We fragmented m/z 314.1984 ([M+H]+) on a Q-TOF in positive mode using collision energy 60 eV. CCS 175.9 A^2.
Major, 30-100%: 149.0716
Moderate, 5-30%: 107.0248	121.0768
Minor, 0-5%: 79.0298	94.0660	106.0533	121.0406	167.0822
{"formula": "C17H23N5O", "smiles": "C(=O)(c1cn2c(n1)CCCC2)N1CCCC(n2cc(C)cn2)C1"}
